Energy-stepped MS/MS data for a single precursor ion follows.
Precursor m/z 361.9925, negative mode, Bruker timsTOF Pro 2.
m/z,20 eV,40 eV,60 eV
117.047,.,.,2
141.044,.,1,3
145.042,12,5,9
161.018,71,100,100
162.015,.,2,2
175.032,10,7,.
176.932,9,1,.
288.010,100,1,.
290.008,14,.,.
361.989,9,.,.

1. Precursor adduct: [M-H]-
2. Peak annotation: 161.018 C8H5N2S-
3. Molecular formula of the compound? C16H11Cl2N3OS
4. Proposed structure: O=C(CSc1ncnc2ccccc12)Nc1ccc(Cl)cc1Cl
